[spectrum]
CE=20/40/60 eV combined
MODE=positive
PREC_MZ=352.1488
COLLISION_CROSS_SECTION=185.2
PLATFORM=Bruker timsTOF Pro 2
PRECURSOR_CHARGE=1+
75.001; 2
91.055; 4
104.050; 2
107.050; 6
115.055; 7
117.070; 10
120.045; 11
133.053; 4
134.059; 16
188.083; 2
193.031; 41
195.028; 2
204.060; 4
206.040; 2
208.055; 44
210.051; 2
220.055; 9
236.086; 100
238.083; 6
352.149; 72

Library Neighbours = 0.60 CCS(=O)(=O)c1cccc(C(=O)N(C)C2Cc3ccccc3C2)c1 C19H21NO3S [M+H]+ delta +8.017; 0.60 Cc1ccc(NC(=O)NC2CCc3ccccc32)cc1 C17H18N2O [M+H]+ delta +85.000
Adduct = [M+H]+
Neutral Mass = 351.1405
Formula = C20H21N3OS
Precursor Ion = C20H22N3OS+
Fragments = 236.086 C11H14N3OS+, 220.055 C10H10N3OS+, 208.055 C9H10N3OS+, 117.070 C9H9+, 115.055 C9H7+
Diagnostic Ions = 91.055 = benzyl/tropylium
Smiles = C1(Sc2nnc(-c3ccccc3OC)n2CC)Cc2ccccc2C1
Name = 3-(2,3-dihydro-1H-inden-2-ylsulfanyl)-4-ethyl-5-(2-methoxyphenyl)-4H-1,2,4-triazole
